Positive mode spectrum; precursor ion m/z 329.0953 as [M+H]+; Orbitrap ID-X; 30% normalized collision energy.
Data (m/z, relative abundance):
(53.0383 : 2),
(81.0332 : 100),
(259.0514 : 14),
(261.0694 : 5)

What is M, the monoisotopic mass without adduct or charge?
328.0882
What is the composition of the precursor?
C17H17N2O3S+
Assign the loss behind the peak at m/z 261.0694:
C4H4O
State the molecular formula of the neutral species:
C17H16N2O3S
Determine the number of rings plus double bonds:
11
Which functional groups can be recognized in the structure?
amide; methoxy; benzene ring; furan; thiazole
Annotation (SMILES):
COc1cccc2sc(N(Cc3ccco3)C(=O)C3CC3)nc12
